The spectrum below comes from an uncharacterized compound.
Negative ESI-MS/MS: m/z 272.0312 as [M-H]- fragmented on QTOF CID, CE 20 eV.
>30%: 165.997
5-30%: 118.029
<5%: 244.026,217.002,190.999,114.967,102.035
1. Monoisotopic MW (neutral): 273.0384
2. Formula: C10H9F2N3O2S
3. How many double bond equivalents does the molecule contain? 7
4. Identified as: 1-[(4-difluoromethanesulfonylphenyl)methyl]-1H-1,2,3-triazole
5. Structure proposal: S(=O)(=O)(c1ccc(Cn2ccnn2)cc1)C(F)F
